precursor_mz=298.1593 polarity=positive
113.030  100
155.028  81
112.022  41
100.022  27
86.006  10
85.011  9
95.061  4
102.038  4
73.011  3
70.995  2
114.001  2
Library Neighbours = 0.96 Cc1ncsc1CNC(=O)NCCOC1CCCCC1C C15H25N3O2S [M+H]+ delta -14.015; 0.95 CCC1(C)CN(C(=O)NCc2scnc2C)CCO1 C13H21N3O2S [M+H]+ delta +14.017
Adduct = [M+H]+
Neutral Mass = 297.1511
Candidate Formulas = C19H20FNO (-2.9 ppm), C14H23N3O2S (+3.1 ppm), C16H24ClNO2 (+8.3 ppm); 21 CHNOPSFCl formulas within 10 ppm
Formula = C14H23N3O2S
Smiles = Cc1ncsc1CNC(=O)NC1CC(C)(C)OC1(C)C
Name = 3-[(4-methyl-1,3-thiazol-5-yl)methyl]-1-(2,2,5,5-tetramethyloxolan-3-yl)urea
Instrument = Bruker timsTOF Pro 2
Collision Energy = 60 eV
Ccs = 179.6
